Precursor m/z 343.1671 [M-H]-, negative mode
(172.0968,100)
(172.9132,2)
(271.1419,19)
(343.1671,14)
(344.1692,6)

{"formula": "C19H24N2O4", "fragments": "271.1419 C16H19N2O2-; 172.0968 C8H14NO3-", "smiles": "Cn1cc(CC(=O)N(CCC(=O)O)CC2CCCO2)c2ccccc21", "instrument": "Bruker timsTOF Pro 2", "collision_energy": "20 eV", "ccs": "192.8"}
